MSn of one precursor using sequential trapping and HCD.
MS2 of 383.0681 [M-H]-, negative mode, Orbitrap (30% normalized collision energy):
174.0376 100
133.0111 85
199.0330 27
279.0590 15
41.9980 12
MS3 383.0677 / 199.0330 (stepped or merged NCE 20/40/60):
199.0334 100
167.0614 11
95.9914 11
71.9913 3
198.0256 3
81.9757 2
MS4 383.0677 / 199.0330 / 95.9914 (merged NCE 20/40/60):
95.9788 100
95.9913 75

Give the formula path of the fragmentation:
C17H14F3N2O3S-, minus C6H7F3O3 gives C11H7N2S-, minus C7H5N gives C4H2NS-
Elemental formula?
C17H15F3N2O3S
Structure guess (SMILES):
Cc1nc(-c2ccccc2)c(C(=O)N2CC(C(=O)O)C(C(F)(F)F)C2)s1
